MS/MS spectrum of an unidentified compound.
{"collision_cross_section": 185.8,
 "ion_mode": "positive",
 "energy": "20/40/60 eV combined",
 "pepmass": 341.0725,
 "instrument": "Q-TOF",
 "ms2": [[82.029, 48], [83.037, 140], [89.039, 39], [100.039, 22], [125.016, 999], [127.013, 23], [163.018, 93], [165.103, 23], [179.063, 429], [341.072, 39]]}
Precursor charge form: [M+H]+. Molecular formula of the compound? C15H17ClN2O3S. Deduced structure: O=S(=O)(Cc1ccno1)NC(c1ccc(Cl)cc1)C1CCC1.
